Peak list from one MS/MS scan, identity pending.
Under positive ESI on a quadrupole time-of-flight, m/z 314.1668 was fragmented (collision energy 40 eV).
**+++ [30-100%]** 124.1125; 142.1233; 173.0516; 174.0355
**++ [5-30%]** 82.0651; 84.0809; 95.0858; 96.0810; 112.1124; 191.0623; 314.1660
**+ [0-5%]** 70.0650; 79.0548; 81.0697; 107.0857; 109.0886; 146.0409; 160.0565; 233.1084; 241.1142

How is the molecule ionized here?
[M+H]+
What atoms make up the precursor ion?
C18H21FN3O+
Base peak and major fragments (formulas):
174.0355 C10H5FNO+, 173.0516 C10H6FN2+, 124.1125 C8H14N+, 112.1124 C7H14N+, 96.0810 C6H10N+, 95.0858 C7H11+, 84.0809 C5H10N+, 82.0651 C5H8N+
Loss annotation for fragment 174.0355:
C8H16N2
What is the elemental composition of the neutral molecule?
C18H20FN3O
double_bond_equivalents:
10
What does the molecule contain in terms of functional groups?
amide; tertiary amine; benzene ring; pyridine; piperidine; aryl fluoride
Suggested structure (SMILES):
CC1(NC(=O)c2cc(F)cc3cccnc23)CN2CCC1CC2
Name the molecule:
6-fluoro-N-{3-methyl-1-azabicyclo[2.2.2]octan-3-yl}quinoline-8-carboxamide
